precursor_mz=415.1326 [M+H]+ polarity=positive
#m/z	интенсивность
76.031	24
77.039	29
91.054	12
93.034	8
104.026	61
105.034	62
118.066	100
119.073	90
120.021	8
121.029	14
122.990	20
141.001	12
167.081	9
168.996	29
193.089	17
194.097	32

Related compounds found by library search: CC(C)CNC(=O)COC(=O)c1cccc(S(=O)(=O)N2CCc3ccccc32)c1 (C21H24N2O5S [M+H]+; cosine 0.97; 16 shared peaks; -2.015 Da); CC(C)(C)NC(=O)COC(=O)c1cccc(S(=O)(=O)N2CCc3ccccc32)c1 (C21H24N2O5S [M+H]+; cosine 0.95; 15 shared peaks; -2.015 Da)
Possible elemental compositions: C15H27ClF4O4S (-0.4 ppm), C21H22N2O5S (+0.9 ppm), C15H23N6O4PS (+3.4 ppm), C20H27ClO5S (-3.5 ppm), C10H24F2N4O9S (+5.1 ppm); 212 CHNOPSFCl formulas within 10 ppm
What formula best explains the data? C21H22N2O5S
Q: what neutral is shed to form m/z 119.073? C13H14NO5S
SMILES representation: O=C(OCC(=O)N1CCCC1)c1cccc(S(=O)(=O)N2CCc3ccccc32)c1
Instrument: Bruker timsTOF Pro 2
Energy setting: 60 eV
CCS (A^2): 200.1
